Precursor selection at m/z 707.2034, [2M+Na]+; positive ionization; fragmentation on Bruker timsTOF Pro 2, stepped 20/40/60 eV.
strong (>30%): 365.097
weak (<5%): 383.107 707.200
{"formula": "C15H22N2O3S2"}
